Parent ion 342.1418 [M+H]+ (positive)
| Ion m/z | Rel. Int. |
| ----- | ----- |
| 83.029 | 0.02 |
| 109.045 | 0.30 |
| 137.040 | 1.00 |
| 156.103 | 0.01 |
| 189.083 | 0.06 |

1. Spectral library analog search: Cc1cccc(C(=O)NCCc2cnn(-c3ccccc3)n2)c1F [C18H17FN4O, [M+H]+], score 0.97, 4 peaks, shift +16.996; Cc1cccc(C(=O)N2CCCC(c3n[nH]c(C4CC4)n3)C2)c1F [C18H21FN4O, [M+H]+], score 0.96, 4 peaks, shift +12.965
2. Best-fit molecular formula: C19H17F2N3O
3. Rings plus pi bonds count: 12
4. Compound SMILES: n1(-c2ccc(F)cc2)ccc(CCNC(=O)c2ccc(F)cc2C)n1
5. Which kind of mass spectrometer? Bruker timsTOF Pro 2
6. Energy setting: 40 eV
7. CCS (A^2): 177.8
